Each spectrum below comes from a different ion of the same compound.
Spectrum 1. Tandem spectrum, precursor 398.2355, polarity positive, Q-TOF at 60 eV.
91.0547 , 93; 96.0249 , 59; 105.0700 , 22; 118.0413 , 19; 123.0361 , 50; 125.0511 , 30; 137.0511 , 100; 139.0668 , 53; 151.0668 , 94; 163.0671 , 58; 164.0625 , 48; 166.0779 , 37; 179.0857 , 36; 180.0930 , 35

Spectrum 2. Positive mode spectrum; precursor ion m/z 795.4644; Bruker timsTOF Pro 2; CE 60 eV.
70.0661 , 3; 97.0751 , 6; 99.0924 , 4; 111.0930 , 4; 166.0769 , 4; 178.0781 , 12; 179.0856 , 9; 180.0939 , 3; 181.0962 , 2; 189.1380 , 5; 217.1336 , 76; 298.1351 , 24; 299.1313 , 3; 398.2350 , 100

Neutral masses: 397.2282 from 398.2355 as [M+H]+; 397.2286 from 795.4644 as [2M+H]+.
Formula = C22H28FN5O
Fragments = from the [2M+H]+ precursor, 398.2350 C22H29FN5O+; 298.1351 C17H17FN3O+; 217.1336 C13H17N2O+; 189.1380 C12H17N2+; 97.0751 C5H9N2+
Smiles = CN1CCN(Cc2ccc(C(=O)N3CCN(c4ccc(F)cn4)CC3)cc2)CC1
